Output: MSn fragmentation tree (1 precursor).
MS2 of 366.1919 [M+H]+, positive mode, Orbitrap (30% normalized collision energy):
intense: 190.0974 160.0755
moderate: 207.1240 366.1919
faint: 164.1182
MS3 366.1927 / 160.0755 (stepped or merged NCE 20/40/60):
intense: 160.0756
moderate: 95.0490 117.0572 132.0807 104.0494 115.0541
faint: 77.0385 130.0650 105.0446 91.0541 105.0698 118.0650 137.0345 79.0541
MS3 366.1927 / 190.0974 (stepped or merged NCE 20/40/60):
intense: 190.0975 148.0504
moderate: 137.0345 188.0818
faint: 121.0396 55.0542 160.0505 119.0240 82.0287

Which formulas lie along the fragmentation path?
C20H24N5O2+, minus C10H14N4O gives C10H10NO+
C20H24N5O2+, minus C10H12N2O gives C10H12N3O+
Question: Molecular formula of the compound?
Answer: C20H23N5O2
Question: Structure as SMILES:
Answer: C1C(=O)N(c2ccccc2)CC1NC(=O)Nc1ccc(N2CCCC2)nc1
Question: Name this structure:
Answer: 3-(5-oxo-1-phenylpyrrolidin-3-yl)-1-[6-(pyrrolidin-1-yl)pyridin-3-yl]urea
